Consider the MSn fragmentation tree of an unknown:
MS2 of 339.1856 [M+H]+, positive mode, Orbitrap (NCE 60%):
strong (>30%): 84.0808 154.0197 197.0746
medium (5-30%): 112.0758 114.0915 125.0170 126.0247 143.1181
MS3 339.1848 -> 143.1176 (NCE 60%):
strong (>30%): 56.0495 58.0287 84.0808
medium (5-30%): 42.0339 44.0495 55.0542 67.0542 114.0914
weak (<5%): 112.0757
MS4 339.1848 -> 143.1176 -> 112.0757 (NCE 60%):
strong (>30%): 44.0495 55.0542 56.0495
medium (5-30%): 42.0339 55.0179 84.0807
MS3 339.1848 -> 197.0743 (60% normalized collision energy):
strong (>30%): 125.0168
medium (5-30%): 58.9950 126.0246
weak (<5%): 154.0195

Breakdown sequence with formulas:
C16H27N4O2S+ -(C9H12N2OS)-> C7H15N2O+ -(CH5N)-> C6H10NO+
C16H27N4O2S+ -(C7H14N2O)-> C9H13N2OS+
1. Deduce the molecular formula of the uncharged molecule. C16H26N4O2S
2. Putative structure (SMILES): C1CCN(C(=O)Nc2sc(C)nc2CC(C)C)CC1C(=O)NC
